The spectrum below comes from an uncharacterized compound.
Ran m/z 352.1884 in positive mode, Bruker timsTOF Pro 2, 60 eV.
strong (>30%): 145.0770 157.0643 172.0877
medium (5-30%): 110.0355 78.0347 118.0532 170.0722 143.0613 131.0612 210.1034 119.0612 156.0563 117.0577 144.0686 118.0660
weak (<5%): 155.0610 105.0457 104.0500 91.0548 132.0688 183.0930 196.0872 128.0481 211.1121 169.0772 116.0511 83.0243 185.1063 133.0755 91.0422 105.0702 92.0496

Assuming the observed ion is [M+H]+, M is 352.1884 - 1.0073 = 351.1811 Da.
Candidates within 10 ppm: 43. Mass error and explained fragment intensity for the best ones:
C18H21N7O +1.0 ppm, 98%
C15H22FN7O2 -2.2 ppm, 96%
C16H26N5O2P -3.7 ppm, 96%
C15H25N7OS -8.6 ppm, 96%
C18H26FN3OS +8.7 ppm, 96%
Equal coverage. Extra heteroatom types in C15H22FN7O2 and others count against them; C18H21N7O stands (+1.0 ppm, RDBE 12).
Key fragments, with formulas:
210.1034 C13H12N3+, loss of C5H10N4O
172.0877 C10H10N3+, loss of C8H12N4O
170.0722 C10H8N3+, loss of C8H14N4O
145.0770 C9H9N2+, loss of C9H13N5O
143.0613 C9H7N2+, loss of C9H15N5O
119.0612 C7H7N2+, loss of C11H15N5O
118.0532 C7H6N2+, loss of C11H16N5O
110.0355 C4H4N3O+, loss of C14H18N4
78.0347 C5H4N+, loss of C13H18N6O
Substructure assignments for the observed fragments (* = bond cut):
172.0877 *Cc1cnn(-c2ccccn2)c1C*
170.0722 *Cc1cnn(-c2ccccn2)c1C*
110.0355 *C(=O)c1ncn(C)n1
78.0347 *c1ccccn1
Conclusion: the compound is Cn1cnc(C(=O)N2Cc3cnn(-c4ccccn4)c3CC(C)(C)C2)n1, formula C18H21N7O.
